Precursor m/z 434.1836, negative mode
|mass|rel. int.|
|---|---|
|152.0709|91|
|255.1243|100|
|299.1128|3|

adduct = [M-H]-
neutral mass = 435.1907
formula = C23H25N5O4
fragments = 255.1243 C14H15N4O-
groups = methoxy, urea, benzene ring, morpholine
smiles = c1ccc(NC(=O)Nc2cc(OC)cc(OC)c2)cc1-c1ccc(N2CCOCC2)nn1
name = 3-(3,5-DIMETHOXYPHENYL)-1-{3-[6-(MORPHOLIN-4-YL)PYRIDAZIN-3-YL]PHENYL}UREA
instrument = Orbitrap ID-X
collision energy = 20% (normalized)
